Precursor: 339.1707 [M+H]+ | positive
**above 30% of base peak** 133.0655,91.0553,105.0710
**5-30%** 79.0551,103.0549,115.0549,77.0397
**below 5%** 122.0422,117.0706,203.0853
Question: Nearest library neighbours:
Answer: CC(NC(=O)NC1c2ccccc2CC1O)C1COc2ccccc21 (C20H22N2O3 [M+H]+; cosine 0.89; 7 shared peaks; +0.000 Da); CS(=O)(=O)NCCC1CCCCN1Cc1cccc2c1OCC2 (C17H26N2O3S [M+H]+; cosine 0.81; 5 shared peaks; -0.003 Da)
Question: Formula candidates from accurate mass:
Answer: C13H22N8OS (-0.9 ppm), C20H22N2O3 (+1.1 ppm), C10H20F2N8O3 (+2.3 ppm), C16H18N8O (+9.1 ppm); 45 CHNOPSFCl formulas within 10 ppm
Question: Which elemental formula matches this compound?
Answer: C20H22N2O3
Question: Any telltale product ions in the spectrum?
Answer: 91.0553 = benzyl/tropylium, 77.0397 = phenyl
Question: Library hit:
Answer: 3-[N-benzyl-1-(3,4-dihydro-1H-2-benzopyran-1-yl)formamido]propanamide
Question: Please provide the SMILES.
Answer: NC(=O)CCN(Cc1ccccc1)C(=O)C1OCCc2ccccc21
Question: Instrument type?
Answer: Bruker timsTOF Pro 2
Question: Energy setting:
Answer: 60 eV
Question: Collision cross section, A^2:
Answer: 259.9
